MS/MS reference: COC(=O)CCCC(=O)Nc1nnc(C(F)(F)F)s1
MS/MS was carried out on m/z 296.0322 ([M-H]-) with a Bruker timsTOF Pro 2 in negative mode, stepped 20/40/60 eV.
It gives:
LARGE | 167.9853 264.0068 296.0330
MEDIUM | 93.0466 95.0261 109.0027 137.0359 169.0624
SMALL | 112.9686 220.0165
